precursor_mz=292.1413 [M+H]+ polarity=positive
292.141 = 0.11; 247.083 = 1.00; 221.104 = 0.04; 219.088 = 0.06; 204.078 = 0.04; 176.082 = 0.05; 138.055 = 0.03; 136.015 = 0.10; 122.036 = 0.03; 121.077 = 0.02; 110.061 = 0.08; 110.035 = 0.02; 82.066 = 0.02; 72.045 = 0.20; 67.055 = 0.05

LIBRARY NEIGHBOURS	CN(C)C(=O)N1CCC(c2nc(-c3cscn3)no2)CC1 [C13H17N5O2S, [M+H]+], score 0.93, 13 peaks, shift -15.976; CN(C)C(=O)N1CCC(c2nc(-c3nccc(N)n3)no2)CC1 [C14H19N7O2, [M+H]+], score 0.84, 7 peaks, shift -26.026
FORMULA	C13H17N5O3
FRAGMENTS	247.083 C11H11N4O3+; 136.015 C5H2N3O2+; 72.045 C3H6NO+
GROUPS	urea, piperidine
SMILES	CN(C)C(=O)N1CCC(c2nc(-c3cocn3)no2)CC1
INSTRUMENT	Bruker timsTOF Pro 2
COLLISION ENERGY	20/40/60 eV combined
CCS	161.7
